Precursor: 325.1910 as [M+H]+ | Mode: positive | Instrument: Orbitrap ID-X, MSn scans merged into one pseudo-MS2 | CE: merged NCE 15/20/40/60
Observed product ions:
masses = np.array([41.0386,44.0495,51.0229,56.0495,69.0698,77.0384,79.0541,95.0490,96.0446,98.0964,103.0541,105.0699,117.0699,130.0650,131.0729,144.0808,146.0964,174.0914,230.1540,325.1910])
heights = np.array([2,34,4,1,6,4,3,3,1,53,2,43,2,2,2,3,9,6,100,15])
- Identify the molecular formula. C20H24N2O2
- Annotated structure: Cc1cccc(CC(=O)N2CCCC(COc3ccncc3)C2)c1
